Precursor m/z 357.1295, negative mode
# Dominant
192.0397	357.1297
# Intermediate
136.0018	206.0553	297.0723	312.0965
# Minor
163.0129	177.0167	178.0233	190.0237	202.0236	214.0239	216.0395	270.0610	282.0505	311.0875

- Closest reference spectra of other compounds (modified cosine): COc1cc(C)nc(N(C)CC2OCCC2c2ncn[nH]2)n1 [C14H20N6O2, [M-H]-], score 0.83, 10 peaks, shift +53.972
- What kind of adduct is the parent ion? [M-H]-
- Composition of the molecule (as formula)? C14H17F3N6O2
- Which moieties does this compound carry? methoxy, pyrimidine, trifluoromethyl
- In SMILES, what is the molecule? COc1cc(C(F)(F)F)nc(N(C)CC2OCCC2c2ncn[nH]2)n1
- Instrument: Bruker timsTOF Pro 2
- Collision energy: stepped 20/40/60 eV
- CCS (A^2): 177.5
